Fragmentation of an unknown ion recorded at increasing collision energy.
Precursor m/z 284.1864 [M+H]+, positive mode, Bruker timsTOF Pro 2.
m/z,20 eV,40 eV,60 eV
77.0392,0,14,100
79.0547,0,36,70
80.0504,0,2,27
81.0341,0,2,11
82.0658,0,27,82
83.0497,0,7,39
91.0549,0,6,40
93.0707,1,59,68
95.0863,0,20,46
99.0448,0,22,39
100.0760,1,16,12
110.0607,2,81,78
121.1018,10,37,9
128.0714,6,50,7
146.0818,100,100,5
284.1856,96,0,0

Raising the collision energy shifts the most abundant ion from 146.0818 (C6H12NO3+) to 77.0392 (C6H5+).
Fragments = 146.0818 C6H12NO3+; 128.0714 C6H10NO2+; 121.1018 C9H13+; 110.0607 C6H8NO+; 100.0760 C5H10NO+; 99.0448 C5H7O2+; 95.0863 C7H11+; 93.0707 C7H9+
Formula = C15H25NO4
Smiles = O=C(CCCC1CCCC1)N1CCC(O)(C(=O)O)CC1
Name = 1-(4-cyclopentylbutanoyl)-4-hydroxypiperidine-4-carboxylic acid
